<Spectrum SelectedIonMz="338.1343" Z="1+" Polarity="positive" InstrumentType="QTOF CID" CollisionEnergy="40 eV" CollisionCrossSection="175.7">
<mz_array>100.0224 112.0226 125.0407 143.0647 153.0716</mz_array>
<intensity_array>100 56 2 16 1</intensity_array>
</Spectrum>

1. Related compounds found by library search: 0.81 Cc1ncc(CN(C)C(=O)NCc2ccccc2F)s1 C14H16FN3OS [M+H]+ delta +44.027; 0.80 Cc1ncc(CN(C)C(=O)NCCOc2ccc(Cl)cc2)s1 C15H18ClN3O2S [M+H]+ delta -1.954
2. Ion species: [M+H]+
3. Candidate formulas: C16H20FN3O2S (+3.0 ppm), C16H23N3OS2 (-3.7 ppm), C18H18F3NO2 (-5.8 ppm), C12H24Cl2F3N3 (-8.6 ppm); 58 CHNOPSFCl formulas within 10 ppm
4. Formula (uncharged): C16H20FN3O2S
5. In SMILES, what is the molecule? Cc1csc(CN(C)C(=O)NC(C)COc2ccccc2F)n1
